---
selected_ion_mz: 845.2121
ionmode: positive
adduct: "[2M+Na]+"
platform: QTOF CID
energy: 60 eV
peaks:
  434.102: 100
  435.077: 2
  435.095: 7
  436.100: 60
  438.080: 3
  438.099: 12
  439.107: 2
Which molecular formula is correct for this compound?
C19H23Cl2N3O3
